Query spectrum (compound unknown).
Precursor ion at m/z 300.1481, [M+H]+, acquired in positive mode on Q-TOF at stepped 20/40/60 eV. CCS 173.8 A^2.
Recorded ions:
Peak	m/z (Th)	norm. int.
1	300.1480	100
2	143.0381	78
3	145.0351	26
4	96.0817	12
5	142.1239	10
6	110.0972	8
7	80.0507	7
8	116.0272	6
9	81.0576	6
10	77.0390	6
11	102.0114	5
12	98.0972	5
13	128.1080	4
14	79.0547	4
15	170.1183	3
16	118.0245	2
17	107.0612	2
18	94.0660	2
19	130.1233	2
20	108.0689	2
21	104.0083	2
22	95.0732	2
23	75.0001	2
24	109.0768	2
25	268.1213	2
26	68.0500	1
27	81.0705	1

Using [M+H]+, the arithmetic 300.1481 - 1.0073 gives 299.1408 Da for M.
Formula: C14H22ClN3O2, +2.6 ppm, RDBE 5 (one of 26 candidates at 10 ppm).
Going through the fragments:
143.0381 C6H8ClN2+, loss of C8H15NO2
142.1239 C8H16NO+, loss of C6H7ClN2O
128.1080 C7H14NO+, loss of C7H9ClN2O
110.0972 C7H12N+, loss of C7H11ClN2O2
98.0972 C6H12N+, loss of C8H11ClN2O2
96.0817 C6H10N+, loss of C8H13ClN2O2
81.0576 C5H7N+, loss of C9H16ClN2O2
80.0507 C5H6N+, loss of C9H17ClN2O2
77.0390 C6H5+, loss of C8H18ClN3O2
Our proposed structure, C(OC)C1CCN(C(=O)Cn2nc(C)c(Cl)c2C)CC1, matches the formula C14H22ClN3O2.
